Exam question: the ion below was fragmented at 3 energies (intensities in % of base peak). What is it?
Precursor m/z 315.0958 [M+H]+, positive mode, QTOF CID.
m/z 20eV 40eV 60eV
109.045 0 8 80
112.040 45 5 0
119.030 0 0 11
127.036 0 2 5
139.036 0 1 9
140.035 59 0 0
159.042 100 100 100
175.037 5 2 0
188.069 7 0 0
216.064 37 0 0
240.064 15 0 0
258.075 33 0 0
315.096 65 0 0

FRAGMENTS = 216.064 C10H9F3NO+; 159.042 C8H6F3+; 140.035 C6H6NO3+; 119.030 C8H4F+; 112.040 C5H6NO2+; 109.045 C7H6F+
FORMULA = C14H13F3N2O3
SMILES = Cc1cc(OCC(=O)NCc2ccc(C(F)(F)F)cc2)no1
